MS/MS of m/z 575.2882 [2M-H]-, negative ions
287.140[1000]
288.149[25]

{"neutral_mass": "288.1474", "formula": "C16H20N2O3", "instrument": "Bruker timsTOF Pro 2", "collision_energy": "20 eV", "ccs": "232.4"}
